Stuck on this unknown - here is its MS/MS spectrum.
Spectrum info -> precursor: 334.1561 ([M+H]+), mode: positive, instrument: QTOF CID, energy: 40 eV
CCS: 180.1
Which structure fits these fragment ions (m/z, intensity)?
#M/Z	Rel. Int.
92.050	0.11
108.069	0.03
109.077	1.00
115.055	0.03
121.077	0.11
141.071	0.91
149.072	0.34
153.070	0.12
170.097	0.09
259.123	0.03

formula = C20H19N3O2
smiles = C(=O)(Cc1cccc2ccccc12)NCC(=O)Nc1cc(C)ccn1
